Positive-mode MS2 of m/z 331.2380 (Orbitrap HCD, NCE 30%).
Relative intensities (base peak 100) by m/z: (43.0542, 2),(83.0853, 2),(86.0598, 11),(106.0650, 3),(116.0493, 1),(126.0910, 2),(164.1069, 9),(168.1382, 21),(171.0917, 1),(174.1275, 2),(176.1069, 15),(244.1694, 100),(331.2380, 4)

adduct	[M+H]+
formula	C20H30N2O2
fragments	244.1694 C16H22NO+; 176.1069 C11H14NO+; 168.1382 C10H18NO+; 164.1069 C10H14NO+; 106.0650 C7H8N+; 86.0598 C4H8NO+
smiles	C(=O)(NC(C)C)C1(c2ccc(NC(=O)C(C)C)cc2)CCCCC1
